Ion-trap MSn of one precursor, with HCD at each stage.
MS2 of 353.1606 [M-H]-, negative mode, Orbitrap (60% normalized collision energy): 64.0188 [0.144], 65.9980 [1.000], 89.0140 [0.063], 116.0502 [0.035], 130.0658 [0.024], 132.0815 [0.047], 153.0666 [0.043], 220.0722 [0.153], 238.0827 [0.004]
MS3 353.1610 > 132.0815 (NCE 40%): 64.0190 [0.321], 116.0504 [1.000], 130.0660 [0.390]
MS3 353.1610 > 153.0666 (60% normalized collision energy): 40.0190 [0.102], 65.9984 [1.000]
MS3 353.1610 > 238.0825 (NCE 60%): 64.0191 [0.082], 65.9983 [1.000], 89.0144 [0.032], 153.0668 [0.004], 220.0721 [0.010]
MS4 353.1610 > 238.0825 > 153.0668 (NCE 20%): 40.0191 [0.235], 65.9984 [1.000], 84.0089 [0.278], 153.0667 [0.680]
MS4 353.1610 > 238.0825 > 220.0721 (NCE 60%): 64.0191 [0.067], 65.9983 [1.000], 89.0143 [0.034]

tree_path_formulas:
C19H21N4O3- -(C10H11N3O3)-> C9H10N-
State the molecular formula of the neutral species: C19H22N4O3
Class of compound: Organoheterocyclic compounds / Indoles and derivatives
Canonical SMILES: CC1Cc2ccccc2N1C(=O)Cc1nc(=O)cc(N2CCOCC2)[nH]1
